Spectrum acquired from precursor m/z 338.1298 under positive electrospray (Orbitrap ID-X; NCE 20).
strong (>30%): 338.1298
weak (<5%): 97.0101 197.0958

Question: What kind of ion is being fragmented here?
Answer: [M+H]+
Question: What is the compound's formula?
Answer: C19H16FN3O2
Question: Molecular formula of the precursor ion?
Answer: C19H17FN3O2+
Question: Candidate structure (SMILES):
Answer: Cc1nc2ccc(NC(=O)C3CC3)cc2c(=O)n1-c1ccc(F)cc1
